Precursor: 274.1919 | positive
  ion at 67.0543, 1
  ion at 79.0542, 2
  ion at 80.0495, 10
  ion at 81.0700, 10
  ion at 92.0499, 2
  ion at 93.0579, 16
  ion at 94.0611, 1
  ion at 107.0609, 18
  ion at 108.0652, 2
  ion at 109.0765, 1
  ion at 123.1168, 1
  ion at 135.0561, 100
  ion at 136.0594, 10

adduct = [M+H]+
formula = C16H23N3O
name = 3-(2-cyclohexylcyclopropyl)-1-[(pyridin-4-yl)methyl]urea
smiles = O=C(NCc1ccncc1)NC1CC1C1CCCCC1
instrument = Bruker timsTOF Pro 2
collision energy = 40 eV
ccs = 178.2
